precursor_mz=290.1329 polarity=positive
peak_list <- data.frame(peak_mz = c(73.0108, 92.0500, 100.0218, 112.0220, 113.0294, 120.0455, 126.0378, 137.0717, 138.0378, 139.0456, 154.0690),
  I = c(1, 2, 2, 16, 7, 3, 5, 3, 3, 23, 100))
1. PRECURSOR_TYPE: [M+H]+
2. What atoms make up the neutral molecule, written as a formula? C15H19N3OS
3. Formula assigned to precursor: C15H20N3OS+
4. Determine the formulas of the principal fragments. 154.0690 C8H12NS+, 139.0456 C7H9NS+, 137.0717 C7H9N2O+, 126.0378 C6H8NS+, 120.0455 C7H6NO+
5. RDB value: 8
6. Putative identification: 6-methyl-N-[2-(4-methyl-1,3-thiazol-2-yl)butan-2-yl]pyridine-3-carboxamide
7. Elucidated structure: CCC(C)(NC(=O)c1ccc(C)nc1)c1nc(C)cs1
8. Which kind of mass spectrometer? Bruker timsTOF Pro 2
9. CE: 40 eV
10. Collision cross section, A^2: 170.1
